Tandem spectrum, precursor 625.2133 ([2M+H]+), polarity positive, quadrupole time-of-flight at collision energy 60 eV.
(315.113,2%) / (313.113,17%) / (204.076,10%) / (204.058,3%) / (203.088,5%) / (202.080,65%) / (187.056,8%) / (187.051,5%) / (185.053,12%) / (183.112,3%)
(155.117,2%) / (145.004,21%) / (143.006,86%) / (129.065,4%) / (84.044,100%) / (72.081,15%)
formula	C15H18ClFN2O2
fragments	202.080 C10H14ClFN+; 84.044 C4H6NO+; 72.081 C4H10N+
smiles	CC(C)(CNC(=O)C1CCC(=O)N1)c1c(F)cccc1Cl
name	N-[2-(2-chloro-6-fluorophenyl)-2-methylpropyl]-5-oxopyrrolidine-2-carboxamide
